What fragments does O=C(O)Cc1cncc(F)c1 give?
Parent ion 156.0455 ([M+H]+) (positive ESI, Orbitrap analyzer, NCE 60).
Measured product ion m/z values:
strong (>30%): 111.048 [C6H6FN+]
medium (5-30%): 83.029 84.037 110.040 [C6H5FN+] 138.035 [C7H5FNO+]
weak (<5%): 63.023 [C5H3+] 64.030 85.032 91.041 [C6H5N+] 128.050 [C6H7FNO+]
